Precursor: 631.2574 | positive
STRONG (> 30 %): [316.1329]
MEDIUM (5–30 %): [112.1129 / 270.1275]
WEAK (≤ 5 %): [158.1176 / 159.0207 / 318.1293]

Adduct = [2M+H]+
Formula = C13H21N3O4S
Fragments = 316.1329 C13H22N3O4S+, 112.1129 C7H14N+
Smiles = Cc1n[nH]c(C)c1S(=O)(=O)N1CCCCCCC1C(=O)O
Instrument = Bruker timsTOF Pro 2
Collision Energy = 40 eV
Ccs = 236.9
